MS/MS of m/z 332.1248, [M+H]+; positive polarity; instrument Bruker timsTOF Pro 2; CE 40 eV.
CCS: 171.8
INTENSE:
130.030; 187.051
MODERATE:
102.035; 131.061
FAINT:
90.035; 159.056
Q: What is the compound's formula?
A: C16H17N3O5
Q: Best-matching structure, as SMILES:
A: Cc1noc(-c2ccccc2C(=O)N2CCOC(CC(=O)O)C2)n1
Q: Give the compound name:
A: 2-{4-[2-(3-methyl-1,2,4-oxadiazol-5-yl)benzoyl]morpholin-2-yl}acetic acid
